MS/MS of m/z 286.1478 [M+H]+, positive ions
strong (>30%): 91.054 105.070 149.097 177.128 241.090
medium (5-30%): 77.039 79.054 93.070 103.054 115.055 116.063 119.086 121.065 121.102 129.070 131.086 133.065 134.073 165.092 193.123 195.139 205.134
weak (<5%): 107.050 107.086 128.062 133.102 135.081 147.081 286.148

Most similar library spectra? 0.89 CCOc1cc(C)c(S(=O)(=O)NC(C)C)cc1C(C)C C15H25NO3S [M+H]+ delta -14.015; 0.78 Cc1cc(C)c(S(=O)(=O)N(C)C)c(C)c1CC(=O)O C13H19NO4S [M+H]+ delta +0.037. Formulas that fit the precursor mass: C14H21ClFN3 (-1.0 ppm), C14H23NO3S (+2.3 ppm), C8H24N5O2PS (+5.9 ppm); 17 CHNOPSFCl formulas within 10 ppm. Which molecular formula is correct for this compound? C14H23NO3S. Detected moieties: sulfonamide; benzene ring. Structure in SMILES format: CCOc1cc(C)c(S(=O)(=O)N(C)C)cc1C(C)C. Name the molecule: 4-ethoxy-N,N,2-trimethyl-5-(propan-2-yl)benzene-1-sulfonamide. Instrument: Bruker timsTOF Pro 2. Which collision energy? 20/40/60 eV combined. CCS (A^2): 168.5.
